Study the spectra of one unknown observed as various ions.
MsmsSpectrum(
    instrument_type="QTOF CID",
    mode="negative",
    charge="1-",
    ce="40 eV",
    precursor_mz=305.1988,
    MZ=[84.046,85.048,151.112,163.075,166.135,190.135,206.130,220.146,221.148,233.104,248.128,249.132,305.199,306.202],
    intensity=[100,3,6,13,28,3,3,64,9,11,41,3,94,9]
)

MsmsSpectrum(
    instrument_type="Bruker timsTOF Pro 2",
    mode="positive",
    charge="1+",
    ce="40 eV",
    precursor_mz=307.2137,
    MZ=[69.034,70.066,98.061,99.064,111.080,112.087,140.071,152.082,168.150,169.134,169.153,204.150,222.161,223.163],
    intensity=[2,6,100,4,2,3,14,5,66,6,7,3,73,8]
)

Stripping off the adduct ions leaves 306.2061 from 305.1988 as [M-H]-; 306.2064 from 307.2137 as [M+H]+.
Give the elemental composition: C16H26N4O2. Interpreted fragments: from the [M-H]- precursor, 248.128 C12H16N4O2-; 233.104 C11H13N4O2-; 220.146 C12H18N3O-; 166.135 C9H16N3-; 84.046 C4H6NO-. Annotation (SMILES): Cn1nc(CC(C)(C)C)cc1NC(=O)CCN1CCCC1=O.
